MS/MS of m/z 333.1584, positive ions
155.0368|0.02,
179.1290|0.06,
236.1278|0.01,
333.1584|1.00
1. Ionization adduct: [M+H]+
2. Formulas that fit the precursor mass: C8H25ClN8O2S (+0.5 ppm), C16H21ClN6 (-1.5 ppm), C14H25FN4S2 (+2.0 ppm), C12H27F2N2O2PS (+3.7 ppm); 24 CHNOPSFCl formulas within 5 ppm
3. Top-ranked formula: C16H21ClN6
4. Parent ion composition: C16H22ClN6+
5. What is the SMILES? Cc1cc(N(C)C)nc(N2CCN(c3ccc(Cl)cn3)CC2)n1
6. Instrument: Orbitrap ID-X
7. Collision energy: NCE 20%
